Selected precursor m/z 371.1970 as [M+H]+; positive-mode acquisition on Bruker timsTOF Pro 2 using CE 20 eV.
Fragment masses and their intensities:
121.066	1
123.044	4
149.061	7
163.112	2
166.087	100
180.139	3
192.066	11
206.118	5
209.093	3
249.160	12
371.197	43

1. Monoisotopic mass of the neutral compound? 370.1893
2. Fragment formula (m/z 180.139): C11H18NO+
3. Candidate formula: C21H26N2O4
4. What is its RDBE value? 10
5. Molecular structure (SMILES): COc1cccc(C(C)(C)CNC(=O)N2CCOc3cc(O)ccc3C2)c1
